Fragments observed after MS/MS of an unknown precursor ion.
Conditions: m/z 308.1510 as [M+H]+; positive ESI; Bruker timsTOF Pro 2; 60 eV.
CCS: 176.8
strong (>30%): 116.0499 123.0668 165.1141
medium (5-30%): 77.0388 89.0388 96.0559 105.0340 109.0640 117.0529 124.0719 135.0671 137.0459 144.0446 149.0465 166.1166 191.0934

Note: [M+H]+ assumed; M = 308.1510 - 1.0073 = 307.1437 Da.
Q: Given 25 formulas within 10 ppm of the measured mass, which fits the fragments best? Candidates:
C17H17N5O +1.3 ppm, 93%
C14H18FN5O2 -2.4 ppm, 93%
C12H17F4N5 +5.6 ppm, 53%
C14H21N5OS -9.6 ppm, 93%
Tied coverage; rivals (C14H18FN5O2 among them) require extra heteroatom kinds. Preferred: C17H17N5O, +1.3 ppm, RDBE 12.
Peak-by-peak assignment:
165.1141 C8H13N4+, loss of C9H5NO
149.0465 C6H5N4O+, loss of C11H13N
144.0446 C9H6NO+, loss of C8H12N4
123.0668 C5H7N4+, loss of C12H11NO
116.0499 C8H6N+, loss of C9H12N4O
96.0559 C4H6N3+, loss of C13H12N2O
77.0388 C6H5+, loss of C11H13N5O; phenyl
Confirmed: O=C(Nc1cncnc1N1CCCC1)c1cccc2cc[nH]c12 (C17H17N5O).
